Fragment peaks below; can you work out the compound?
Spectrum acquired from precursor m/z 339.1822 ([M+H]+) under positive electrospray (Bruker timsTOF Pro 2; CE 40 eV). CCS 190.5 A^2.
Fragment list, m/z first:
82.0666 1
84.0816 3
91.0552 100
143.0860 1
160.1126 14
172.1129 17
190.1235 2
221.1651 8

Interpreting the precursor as [M+H]+ gives M = 339.1822 - 1.0073, i.e. 338.1749 Da.
Elemental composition C19H22N4O2 (+1.9 ppm, RDBE 11), picked from 39 formulas within 10 ppm.
Fragment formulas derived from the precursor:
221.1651 C13H21N2O+, loss of C6H2N2O
172.1129 C12H14N+, loss of C7H9N3O2
160.1126 C11H14N+, loss of C8H9N3O2
91.0552 C7H7+, loss of C12H16N4O2; benzyl/tropylium
Substructures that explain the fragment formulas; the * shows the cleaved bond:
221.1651 *N(C)CC1(O)CCN(Cc2ccccc2)C1
172.1129 *CC1(*)CCN(Cc2ccccc2)C1
160.1126 *C1(*)CCN(Cc2ccccc2)C1
91.0552 *Cc1ccccc1
Correct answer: CN(CC1(O)CCN(Cc2ccccc2)C1)C(=O)c1cc(C#N)c[nH]1 with formula C19H22N4O2
